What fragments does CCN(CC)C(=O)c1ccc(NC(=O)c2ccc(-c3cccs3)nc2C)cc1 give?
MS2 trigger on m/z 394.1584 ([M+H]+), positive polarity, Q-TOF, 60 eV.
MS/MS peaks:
30-100% at m/z 202.033 [C11H8NOS+]	174.038 [C10H8NS+]	147.027	140.050 [C10H6N+].
5-30% at m/z 173.030 [C10H7NS+]	159.014 [C9H5NS+]	134.019	130.066 [C9H8N+].
0-5% at m/z 294.084 [C17H14N2OS+]	204.030	176.051	176.034	149.023	146.024 [C8H4NO2+]	92.049 [C6H6N+]	72.044 [C3H6NO+].
CCS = 202.5
